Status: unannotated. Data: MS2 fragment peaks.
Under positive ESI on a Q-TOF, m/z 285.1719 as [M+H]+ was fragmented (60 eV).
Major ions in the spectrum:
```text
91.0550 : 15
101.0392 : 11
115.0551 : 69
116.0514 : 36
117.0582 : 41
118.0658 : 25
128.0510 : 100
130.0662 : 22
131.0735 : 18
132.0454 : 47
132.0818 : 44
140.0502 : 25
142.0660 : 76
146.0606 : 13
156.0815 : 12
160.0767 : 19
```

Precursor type [M+H]+; M(neutral) = 285.1719 - 1.0073 = 284.1646 Da.
Filtering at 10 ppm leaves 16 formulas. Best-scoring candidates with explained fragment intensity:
C13H21FN4O2 -0.8 ppm, 49%
C14H25N2O2P -2.6 ppm, 31%
C16H20N4O +3.2 ppm, 94%
C9H17FN10 +8.6 ppm, 65%
C13H24N4OS -8.7 ppm, 25%
Annotation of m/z 132.0454 as C8H6NO+ requires C16H20N4O; C9H17FN10 cannot supply it.
We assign C16H20N4O, which fits the MS/MS peaks best (+3.2 ppm; RDBE = 9).
The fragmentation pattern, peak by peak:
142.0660 C10H8N+, loss of C6H13N3O
132.0818 C9H10N+, loss of C7H11N3O
132.0454 C8H6NO+, loss of C8H15N3
128.0510 C9H6N+, loss of C7H15N3O
115.0551 C9H7+, loss of C7H14N4O
Portions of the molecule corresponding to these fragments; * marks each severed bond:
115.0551 *c1ccccc1C(*)(C)C
Record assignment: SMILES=Cn1nncc1C(=O)N1CCCC(C)(C)c2ccccc21; formula=C16H20N4O
